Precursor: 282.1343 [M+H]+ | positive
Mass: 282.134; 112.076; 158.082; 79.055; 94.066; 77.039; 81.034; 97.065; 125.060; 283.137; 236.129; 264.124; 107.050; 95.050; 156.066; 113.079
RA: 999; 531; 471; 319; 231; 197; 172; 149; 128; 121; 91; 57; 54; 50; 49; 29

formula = C14H19NO5
fragments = 158.082 C7H12NO3+; 125.060 C7H9O2+; 112.076 C6H10NO+; 97.065 C6H9O+; 94.066 C6H8N+; 81.034 C5H5O+; 79.055 C6H7+; 77.039 C6H5+
rdbe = 6
smiles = O=C(O)C1CC2OCCC2N1C(=O)C1CC2CCC1O2
instrument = Bruker timsTOF Pro 2
collision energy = 20/40/60 eV combined
ccs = 159.3
